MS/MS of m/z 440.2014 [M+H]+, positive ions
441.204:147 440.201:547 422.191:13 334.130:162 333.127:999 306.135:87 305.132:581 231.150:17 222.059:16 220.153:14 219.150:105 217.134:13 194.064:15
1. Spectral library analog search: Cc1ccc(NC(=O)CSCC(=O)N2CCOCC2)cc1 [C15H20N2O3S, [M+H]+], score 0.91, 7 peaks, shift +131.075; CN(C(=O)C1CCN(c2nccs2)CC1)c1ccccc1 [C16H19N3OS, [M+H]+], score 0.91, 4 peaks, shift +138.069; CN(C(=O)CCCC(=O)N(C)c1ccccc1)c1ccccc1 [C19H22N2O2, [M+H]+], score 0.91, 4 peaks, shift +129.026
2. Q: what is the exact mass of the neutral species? 439.1930
3. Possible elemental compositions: C24H29N3O3S (+2.6 ppm), C21H33ClF3NOS (+4.0 ppm), C25H30NO4P (+6.6 ppm), C18H26FN7O5 (-8.7 ppm), C14H32F3N5O3S2 (+9.7 ppm); 141 CHNOPSFCl formulas within 10 ppm
4. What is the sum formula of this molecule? C24H29N3O3S
5. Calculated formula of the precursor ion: C24H30N3O3S+
6. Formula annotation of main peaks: 333.127 C17H21N2O3S+, 219.150 C13H19N2O+
7. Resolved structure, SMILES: Cc1ccc(NC(=O)CSCC(=O)N2CCC(C(=O)NCc3ccccc3)CC2)cc1
8. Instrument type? Bruker timsTOF Pro 2
9. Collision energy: 20 eV
10. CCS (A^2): 210.5
